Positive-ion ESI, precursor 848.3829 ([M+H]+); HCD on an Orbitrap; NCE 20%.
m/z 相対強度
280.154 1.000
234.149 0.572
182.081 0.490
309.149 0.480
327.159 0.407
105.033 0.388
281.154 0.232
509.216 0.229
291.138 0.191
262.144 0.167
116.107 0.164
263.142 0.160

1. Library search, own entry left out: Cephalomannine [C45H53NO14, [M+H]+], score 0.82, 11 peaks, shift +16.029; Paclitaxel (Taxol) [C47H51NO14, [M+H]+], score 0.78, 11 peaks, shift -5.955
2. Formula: C46H57NO14
3. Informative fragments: 105.033 = benzoyl
4. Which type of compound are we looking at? Prenol lipids
5. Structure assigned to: Taxol C
6. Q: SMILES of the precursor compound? c1cccc(C(NC(=O)CCCCC)C(O)C(=O)OC2CC3(O)C(OC(=O)c4ccccc4)C4C5(OC(C)=O)COC5CC(O)C4(C)C(=O)C(OC(C)=O)C(=C2C)C3(C)C)c1
